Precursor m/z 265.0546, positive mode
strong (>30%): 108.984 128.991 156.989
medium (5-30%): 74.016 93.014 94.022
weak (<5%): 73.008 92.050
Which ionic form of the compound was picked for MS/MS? [M+H]+. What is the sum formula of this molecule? C13H10ClFN2O. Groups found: amide, benzene ring, pyridine, aryl fluoride, aryl chloride. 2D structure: O=C(NCc1ccccn1)c1ccc(Cl)cc1F. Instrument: Bruker timsTOF Pro 2. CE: 60 eV. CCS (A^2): 155.2.
